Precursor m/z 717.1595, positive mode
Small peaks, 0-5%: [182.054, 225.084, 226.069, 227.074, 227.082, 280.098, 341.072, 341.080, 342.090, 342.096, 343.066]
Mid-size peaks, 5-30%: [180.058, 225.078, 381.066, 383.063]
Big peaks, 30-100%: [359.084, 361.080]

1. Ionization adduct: [2M+H]+
2. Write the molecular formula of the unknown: C15H19ClN2O4S
3. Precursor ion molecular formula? C30H39Cl2N4O8S2+
4. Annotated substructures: amide; lactam; sulfone; benzene ring; aryl chloride
5. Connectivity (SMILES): CC(C(=O)NC1CCCN(c2ccccc2Cl)C1=O)S(C)(=O)=O
6. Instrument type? Bruker timsTOF Pro 2
7. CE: 40 eV
8. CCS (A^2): 239.9
